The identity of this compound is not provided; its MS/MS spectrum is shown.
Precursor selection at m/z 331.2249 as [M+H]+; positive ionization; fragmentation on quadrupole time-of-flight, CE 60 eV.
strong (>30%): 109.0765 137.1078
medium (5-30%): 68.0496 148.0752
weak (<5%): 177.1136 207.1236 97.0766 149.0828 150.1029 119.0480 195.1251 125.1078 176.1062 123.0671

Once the [M+H]+ adduct is accounted for, M = 331.2249 - 1.0073 = 330.2176 Da.
Accurate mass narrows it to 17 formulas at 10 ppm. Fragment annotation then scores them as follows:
C14H27FN6O2 -1.0 ppm, 89%
C17H26N6O +2.5 ppm, 98%
C15H31N4O2P -2.5 ppm, 88%
C17H34N2S2 +3.9 ppm, 87%
C14H30N6OS -7.7 ppm, 88%
The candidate C17H26N6O wins on explained fragment intensity; error +2.5 ppm, RDBE 8.
My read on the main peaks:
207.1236 C10H15N4O+, loss of C7H12N2
177.1136 C9H13N4+, loss of C8H14N2O
150.1029 C8H12N3+, loss of C9H15N3O
149.0828 C7H9N4+, loss of C10H18N2O
137.1078 C8H13N2+, loss of C9H14N4O
109.0765 C6H9N2+, loss of C11H18N4O
97.0766 C5H9N2+, loss of C12H18N4O
68.0496 C4H6N+, loss of C13H21N5O
Substructures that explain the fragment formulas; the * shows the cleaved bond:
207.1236 *CNc1cc(N2CCCC2CO)ncn1
150.1029 *NCc1c(C)nn(CC)c1C
137.1078 *Cc1c(C)nn(CC)c1C
97.0766 *c1c(C)nn(*)c1C
These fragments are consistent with [1-(6-{[(1-ethyl-3,5-dimethyl-1H-pyrazol-4-yl)methyl]amino}pyrimidin-4-yl)pyrrolidin-2-yl]methanol, C17H26N6O (CCn1nc(C)c(CNc2cc(N3CCCC3CO)ncn2)c1C).
